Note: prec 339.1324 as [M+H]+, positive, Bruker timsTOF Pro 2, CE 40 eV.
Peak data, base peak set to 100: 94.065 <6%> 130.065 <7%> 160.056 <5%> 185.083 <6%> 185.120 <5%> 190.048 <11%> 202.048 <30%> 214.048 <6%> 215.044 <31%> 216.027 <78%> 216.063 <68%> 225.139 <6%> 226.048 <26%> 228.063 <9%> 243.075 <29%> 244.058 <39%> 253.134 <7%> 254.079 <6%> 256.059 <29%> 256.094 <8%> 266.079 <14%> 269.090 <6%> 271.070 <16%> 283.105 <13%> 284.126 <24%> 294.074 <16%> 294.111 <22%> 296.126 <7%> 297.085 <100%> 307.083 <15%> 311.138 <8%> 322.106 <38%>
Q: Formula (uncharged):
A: C17H17F3N2O2
Q: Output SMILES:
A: N#CC1(C(=O)N2CCCc3cc(OC(F)(F)F)ccc32)CCCC1
